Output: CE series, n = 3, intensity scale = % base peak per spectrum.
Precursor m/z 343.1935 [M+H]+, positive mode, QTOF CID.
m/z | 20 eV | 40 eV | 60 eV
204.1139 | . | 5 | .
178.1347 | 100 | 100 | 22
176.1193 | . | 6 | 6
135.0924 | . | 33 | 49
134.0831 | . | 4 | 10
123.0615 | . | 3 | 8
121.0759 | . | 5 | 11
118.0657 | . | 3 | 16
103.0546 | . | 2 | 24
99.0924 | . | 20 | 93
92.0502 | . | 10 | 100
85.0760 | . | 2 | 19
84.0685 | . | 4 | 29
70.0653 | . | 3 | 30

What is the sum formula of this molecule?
C19H23FN4O
Identify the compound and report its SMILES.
O=C(NCCc1ccccc1F)N1CCN(Cc2ccccn2)CC1
